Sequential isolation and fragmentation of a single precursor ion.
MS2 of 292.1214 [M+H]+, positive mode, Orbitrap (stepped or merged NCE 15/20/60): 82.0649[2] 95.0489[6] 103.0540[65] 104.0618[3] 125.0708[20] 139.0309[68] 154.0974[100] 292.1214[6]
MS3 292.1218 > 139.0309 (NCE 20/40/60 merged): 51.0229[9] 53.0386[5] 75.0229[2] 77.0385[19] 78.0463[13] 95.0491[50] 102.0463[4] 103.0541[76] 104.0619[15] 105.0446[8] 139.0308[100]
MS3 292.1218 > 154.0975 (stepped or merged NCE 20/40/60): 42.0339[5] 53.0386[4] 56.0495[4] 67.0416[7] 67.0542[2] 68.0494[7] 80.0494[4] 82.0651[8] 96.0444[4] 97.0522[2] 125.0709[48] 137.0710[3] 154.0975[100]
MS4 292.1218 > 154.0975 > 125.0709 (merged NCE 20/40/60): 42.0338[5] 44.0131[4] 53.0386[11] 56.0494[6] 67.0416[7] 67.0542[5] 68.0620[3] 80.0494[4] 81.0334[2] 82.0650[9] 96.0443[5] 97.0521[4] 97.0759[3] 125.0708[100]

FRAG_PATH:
C15H19ClN3O+ -(C7H11N3O)-> C8H8Cl+
C15H19ClN3O+ -(C8H7Cl)-> C7H12N3O+ -(CH3N)-> C6H9N2O+
Question: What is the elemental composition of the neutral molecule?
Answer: C15H18ClN3O
Question: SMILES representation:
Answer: CC(c1ccc(Cl)cc1)N1CCc2c(n(C)[nH]c2=O)C1
